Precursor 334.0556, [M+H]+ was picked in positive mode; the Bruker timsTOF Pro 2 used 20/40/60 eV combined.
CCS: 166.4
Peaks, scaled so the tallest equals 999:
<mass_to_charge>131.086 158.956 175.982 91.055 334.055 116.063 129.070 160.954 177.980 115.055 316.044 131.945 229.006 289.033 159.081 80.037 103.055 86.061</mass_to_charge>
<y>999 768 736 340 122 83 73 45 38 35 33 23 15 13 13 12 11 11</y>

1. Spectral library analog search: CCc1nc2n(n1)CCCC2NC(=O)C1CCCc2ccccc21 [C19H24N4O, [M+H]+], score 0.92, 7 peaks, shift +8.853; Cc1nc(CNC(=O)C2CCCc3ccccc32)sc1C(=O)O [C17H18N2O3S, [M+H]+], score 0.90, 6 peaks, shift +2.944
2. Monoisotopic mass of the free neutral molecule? 333.0477
3. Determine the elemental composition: C15H16BrN3O
4. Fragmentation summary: 175.982 C4H7BrN3+; 158.956 C4H4BrN2+; 131.086 C10H11+
5. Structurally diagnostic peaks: 91.055 = benzyl/tropylium
6. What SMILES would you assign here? O=C(NCc1[nH]ncc1Br)C1CCc2ccccc2C1
